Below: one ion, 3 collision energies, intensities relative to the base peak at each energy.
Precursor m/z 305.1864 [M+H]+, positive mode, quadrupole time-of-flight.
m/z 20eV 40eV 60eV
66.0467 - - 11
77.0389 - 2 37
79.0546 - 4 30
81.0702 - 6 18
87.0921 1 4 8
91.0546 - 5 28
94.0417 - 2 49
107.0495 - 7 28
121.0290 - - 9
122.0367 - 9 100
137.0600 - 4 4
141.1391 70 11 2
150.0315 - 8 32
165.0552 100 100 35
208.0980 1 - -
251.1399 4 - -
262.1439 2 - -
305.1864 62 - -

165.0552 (C9H9O3+) dominates at low energy and 122.0367 (C7H6O2+) at high energy.
Propose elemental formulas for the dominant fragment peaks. 165.0552 C9H9O3+, 150.0315 C8H6O3+, 141.1391 C8H17N2+, 122.0367 C7H6O2+, 107.0495 C7H7O+, 94.0417 C6H6O+, 91.0546 C7H7+, 81.0702 C6H9+. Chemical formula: C17H24N2O3. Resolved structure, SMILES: C1CC1CN1CCN(C(=O)c2cc(C)cc(OC)c2O)CC1.
